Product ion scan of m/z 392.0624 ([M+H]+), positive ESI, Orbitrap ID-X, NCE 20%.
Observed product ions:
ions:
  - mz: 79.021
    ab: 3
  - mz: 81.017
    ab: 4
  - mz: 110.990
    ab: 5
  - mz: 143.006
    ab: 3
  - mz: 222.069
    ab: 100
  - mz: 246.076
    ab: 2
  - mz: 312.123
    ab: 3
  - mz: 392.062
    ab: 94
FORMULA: C18H15ClFN3O2S
SMILES: O=C(Cc1c(F)cccc1Cl)N1CCC(c2noc(-c3ccsc3)n2)C1
